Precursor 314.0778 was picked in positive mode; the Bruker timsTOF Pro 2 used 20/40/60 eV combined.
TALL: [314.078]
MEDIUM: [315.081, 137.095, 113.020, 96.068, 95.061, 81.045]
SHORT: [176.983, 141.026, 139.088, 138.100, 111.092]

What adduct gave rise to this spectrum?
[M+H]+
Which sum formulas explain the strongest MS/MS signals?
176.983 C6H3F2O2S+, 113.020 C6H3F2+, 95.061 C5H7N2+
Propose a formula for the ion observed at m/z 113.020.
C6H3F2+
Which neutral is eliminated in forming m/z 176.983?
C7H11N3
Which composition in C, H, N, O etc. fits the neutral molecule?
C13H13F2N3O2S
Degree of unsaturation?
8
Which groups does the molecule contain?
aniline nitrogen, sulfonamide, benzene ring, pyrimidine, aryl fluoride
Can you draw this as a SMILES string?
CCc1cc(NS(=O)(=O)c2ccc(F)c(F)c2)nc(C)n1
Compound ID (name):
N-(6-ethyl-2-methylpyrimidin-4-yl)-3,4-difluorobenzene-1-sulfonamide
